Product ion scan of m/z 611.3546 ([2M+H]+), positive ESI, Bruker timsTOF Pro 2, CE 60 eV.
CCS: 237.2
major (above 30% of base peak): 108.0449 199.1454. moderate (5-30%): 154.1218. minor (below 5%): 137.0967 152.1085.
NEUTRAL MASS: 305.1739
FORMULA: C16H23N3O3
FRAGMENTS: 199.1454 C10H19N2O2+, 154.1218 C9H16NO+, 152.1085 C9H14NO+, 137.0967 C9H13O+, 108.0449 C6H6NO+
RDBE: 7
SMILES: Cc1[nH]ccc1C(=O)N1CCC(C2CCC(C(N)=O)O2)CC1
